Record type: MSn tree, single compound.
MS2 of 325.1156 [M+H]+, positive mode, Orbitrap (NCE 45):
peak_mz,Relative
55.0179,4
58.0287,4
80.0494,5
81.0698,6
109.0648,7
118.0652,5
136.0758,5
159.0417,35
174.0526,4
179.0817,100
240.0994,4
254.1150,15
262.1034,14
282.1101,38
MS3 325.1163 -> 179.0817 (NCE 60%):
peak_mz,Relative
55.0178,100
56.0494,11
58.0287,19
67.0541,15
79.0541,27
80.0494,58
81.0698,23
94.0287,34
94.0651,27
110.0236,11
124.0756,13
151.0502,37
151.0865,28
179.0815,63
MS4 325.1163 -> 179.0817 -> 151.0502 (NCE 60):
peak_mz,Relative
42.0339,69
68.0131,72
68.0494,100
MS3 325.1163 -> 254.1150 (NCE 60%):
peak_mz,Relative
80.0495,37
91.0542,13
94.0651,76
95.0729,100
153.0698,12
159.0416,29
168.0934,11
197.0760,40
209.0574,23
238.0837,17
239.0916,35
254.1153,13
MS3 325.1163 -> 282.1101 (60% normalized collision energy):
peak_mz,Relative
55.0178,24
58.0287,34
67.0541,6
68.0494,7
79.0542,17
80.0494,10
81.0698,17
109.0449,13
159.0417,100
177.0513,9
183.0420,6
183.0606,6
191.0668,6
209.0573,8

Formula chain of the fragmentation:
C16H16F3N2O2+ -(C7H5F3)-> C9H11N2O2+ -(C2H4)-> C7H7N2O2+
C16H16F3N2O2+ -(C2HNO2)-> C14H15F3N+
C16H16F3N2O2+ -(CHNO)-> C15H15F3NO+
formula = C16H15F3N2O2
smiles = CN1C(=O)NC(c2cccc(C(F)(F)F)c2)C2=C1CCCC2=O
